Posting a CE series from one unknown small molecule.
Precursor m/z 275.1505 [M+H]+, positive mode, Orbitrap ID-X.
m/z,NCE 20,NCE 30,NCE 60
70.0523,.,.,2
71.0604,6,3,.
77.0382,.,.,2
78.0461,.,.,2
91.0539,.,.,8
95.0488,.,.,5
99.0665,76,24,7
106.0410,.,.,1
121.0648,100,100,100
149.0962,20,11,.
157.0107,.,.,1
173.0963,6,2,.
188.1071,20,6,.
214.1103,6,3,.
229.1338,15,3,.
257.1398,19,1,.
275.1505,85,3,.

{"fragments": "257.1398 C14H17N4O+; 149.0962 C10H13O+; 121.0648 C8H9O+; 99.0665 C3H7N4+", "formula": "C14H18N4O2", "smiles": "COc1ccc(CC(C)C(=O)Nc2cn(C)nn2)cc1"}
